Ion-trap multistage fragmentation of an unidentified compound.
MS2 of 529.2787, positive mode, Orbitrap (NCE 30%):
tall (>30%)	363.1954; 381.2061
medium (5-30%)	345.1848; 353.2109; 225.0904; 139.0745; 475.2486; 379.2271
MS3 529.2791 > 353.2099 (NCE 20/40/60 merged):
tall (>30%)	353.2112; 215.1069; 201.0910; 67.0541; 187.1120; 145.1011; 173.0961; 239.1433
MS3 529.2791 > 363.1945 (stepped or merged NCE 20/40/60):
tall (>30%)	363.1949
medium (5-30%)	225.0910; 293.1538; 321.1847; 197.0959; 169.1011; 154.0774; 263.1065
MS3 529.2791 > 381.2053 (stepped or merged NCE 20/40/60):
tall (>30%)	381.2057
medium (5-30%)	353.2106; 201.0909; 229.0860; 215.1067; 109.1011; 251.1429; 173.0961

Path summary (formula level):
C30H41O8+ -(C7H12O5)-> C23H29O3+
C30H41O8+ -(C6H14O5)-> C24H27O3+
C30H41O8+ -(C6H12O4)-> C24H29O4+
adduct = [M+H]+
formula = C30H40O8
name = Deacetyl ganoderic acid F
smiles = CC(CC(=O)CC(C)C1CC(=O)C2(C)C3=C(C(=O)C(O)C12C)C1(C)CCC(=O)C(C)(C)C1CC3=O)C(=O)O
